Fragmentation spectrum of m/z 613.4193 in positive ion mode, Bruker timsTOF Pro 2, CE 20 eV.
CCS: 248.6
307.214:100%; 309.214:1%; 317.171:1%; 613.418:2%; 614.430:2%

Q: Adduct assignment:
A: [2M+H]+
Q: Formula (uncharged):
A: C16H26N4O2
Q: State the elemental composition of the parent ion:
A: C32H53N8O4+
